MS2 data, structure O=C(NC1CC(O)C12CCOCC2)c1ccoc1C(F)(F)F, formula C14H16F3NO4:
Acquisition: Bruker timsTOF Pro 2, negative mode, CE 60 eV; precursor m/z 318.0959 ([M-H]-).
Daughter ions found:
135.0066 73
115.0003 65
87.0052 100
68.9989 2
67.0001 3
CCS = 165.7
